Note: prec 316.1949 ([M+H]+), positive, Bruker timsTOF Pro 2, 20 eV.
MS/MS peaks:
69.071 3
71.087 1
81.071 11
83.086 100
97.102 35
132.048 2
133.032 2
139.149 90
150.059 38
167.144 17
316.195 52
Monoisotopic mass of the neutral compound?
315.1868
Formula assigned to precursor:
C16H30NO3S+
What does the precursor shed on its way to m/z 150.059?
C11H18O
Neutral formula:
C16H29NO3S
Degree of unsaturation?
3
Q: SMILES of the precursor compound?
CCCCC1CCC(C(=O)NCCC2CS(=O)(=O)C2)CC1
